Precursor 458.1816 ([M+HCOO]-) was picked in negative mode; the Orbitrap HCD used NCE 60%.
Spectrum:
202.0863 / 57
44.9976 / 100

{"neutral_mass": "413.1838", "precursor_ion": "C24H28NO8-", "fragments": "44.9976 CHO2-", "formula": "C23H27NO6", "rdbe": "11", "groups": "amide; alcohol; methoxy; benzene ring", "smiles": "C1CC(C(=O)NCCC(O)c2ccc3c(c2)OCO3)(c2ccccc2OC)CCO1"}
